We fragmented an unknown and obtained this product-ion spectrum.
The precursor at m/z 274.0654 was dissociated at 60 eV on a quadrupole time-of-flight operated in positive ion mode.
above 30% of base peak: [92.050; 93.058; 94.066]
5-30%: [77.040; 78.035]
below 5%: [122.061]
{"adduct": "[M+H]+", "precursor_ion": "C13H12N3O2S+", "fragments": "94.066 C6H8N+; 93.058 C6H7N+; 92.050 C6H6N+", "formula": "C13H11N3O2S", "groups": "pyridine, thiophene", "smiles": "Cc1ccn(Cc2nc(-c3ccsc3)no2)c(=O)c1"}
